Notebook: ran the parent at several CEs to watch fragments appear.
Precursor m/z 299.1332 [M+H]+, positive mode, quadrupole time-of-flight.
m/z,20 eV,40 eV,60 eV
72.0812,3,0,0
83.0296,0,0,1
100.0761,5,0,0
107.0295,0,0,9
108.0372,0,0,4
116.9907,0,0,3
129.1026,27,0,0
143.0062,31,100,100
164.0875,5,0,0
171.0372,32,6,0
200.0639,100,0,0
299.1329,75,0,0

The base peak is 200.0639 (C10H12ClFN+) when the collision energy is low and 143.0062 (C7H5ClF+) when it is high.
Question: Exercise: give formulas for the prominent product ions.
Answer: 200.0639 C10H12ClFN+; 171.0372 C9H9ClF+; 143.0062 C7H5ClF+; 129.1026 C6H13N2O+
Question: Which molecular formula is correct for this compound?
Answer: C15H20ClFN2O
Question: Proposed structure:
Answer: CC(Cc1ccc(F)cc1Cl)NCC(=O)NCC1CC1
